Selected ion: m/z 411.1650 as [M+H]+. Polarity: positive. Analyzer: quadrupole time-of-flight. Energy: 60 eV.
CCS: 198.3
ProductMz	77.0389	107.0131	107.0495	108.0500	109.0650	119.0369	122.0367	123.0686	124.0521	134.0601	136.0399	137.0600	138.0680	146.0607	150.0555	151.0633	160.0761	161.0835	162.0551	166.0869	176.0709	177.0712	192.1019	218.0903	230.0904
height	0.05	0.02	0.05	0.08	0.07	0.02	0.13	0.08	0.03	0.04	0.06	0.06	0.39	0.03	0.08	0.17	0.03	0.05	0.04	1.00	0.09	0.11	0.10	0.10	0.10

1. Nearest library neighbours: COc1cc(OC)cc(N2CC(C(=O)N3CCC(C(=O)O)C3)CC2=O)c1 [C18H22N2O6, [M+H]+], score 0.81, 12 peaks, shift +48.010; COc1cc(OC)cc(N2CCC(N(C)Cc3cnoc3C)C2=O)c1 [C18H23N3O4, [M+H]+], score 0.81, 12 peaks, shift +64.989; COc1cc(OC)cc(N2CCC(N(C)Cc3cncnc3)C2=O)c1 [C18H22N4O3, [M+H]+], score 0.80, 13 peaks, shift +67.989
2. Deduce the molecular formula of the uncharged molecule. C19H21F3N4O3
3. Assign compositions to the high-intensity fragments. 230.0904 C10H11F3N3+; 218.0903 C9H11F3N3+; 192.1019 C11H14NO2+
4. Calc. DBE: 10
5. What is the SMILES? COc1cc(OC)cc(N2CCC(N(C)c3nc(C)cc(C(F)(F)F)n3)C2=O)c1
